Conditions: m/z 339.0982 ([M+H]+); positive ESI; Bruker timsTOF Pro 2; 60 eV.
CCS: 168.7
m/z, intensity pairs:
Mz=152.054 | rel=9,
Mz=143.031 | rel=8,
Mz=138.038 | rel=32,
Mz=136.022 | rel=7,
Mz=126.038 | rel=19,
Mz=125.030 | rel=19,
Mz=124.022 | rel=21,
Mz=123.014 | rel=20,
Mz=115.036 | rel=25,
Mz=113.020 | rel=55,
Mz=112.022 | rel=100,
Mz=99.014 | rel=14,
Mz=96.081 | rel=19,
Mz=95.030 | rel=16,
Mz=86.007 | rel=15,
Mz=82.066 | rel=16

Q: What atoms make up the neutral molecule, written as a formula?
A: C16H16F2N2O2S
Q: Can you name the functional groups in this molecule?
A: amide, benzene ring, piperidine, thiazole, aryl fluoride
Q: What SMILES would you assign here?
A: O=C(COc1cc(F)cc(F)c1)N1CCC(c2nccs2)CC1
